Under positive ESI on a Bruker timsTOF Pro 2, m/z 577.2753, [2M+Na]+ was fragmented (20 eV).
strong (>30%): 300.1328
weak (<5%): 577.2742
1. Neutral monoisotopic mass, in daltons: 277.1426
2. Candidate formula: C14H19N3O3
3. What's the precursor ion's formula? C28H38N6NaO6+
4. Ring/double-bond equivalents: 7
